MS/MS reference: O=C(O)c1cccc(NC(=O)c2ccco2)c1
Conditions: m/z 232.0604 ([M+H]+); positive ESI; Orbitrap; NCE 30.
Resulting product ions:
95.012 35
115.054 4
120.044 2
130.065 19
136.039 3
158.060 21
164.034 2
176.070 2
186.055 15
204.065 6
214.050 100
